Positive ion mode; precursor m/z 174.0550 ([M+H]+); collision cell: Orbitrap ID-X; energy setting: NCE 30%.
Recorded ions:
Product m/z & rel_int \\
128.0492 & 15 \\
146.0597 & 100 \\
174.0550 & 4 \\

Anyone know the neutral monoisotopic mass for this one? 173.0477
Which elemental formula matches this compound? C10H7NO2
What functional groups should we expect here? carboxylic acid; benzene ring; pyridine
Inferred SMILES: O=C(O)c1nccc2ccccc12
Identity: Isoquinoline-1-carboxylic acid
